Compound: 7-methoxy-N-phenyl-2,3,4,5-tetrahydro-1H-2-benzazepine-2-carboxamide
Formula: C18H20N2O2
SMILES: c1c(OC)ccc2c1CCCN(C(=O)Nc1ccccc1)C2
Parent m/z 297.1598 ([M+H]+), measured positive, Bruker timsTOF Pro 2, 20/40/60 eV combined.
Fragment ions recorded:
mz 77.0396; rel_int 5; id C6H5+
mz 79.0554; rel_int 4; id C6H7+
mz 91.0552; rel_int 13; id C7H7+
mz 103.0551; rel_int 3; id C8H7+
mz 105.0710; rel_int 7; id C8H9+
mz 106.0669; rel_int 8; id C7H8N+
mz 121.0660; rel_int 8; id C8H9O+
mz 135.0817; rel_int 58; id C9H11O+
mz 146.0737; rel_int 2; id C10H10O+
mz 161.0973; rel_int 25; id C11H13O+
mz 178.1239; rel_int 31; id C11H16NO+
mz 204.1033; rel_int 13; id C12H14NO2+
mz 297.1609; rel_int 100; id C18H21N2O2+
